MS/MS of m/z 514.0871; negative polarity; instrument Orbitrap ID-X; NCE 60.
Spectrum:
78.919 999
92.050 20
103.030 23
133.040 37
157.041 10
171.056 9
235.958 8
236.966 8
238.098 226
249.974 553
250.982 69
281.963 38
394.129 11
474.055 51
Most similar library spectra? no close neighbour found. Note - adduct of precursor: [M-H]-. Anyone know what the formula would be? C26H22BrN5O2. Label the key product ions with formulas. 474.055 C23H17BrN5O2-, 250.982 C10H8BrN2O-, 238.098 C14H12N3O-, 133.040 C7H5N2O-, 78.919 Br-. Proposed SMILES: C#CCN(Cc1cc2c(=O)nc(C)[nH]c2cc1Br)c1ccc(C(=O)NCc2cccnc2)cc1.
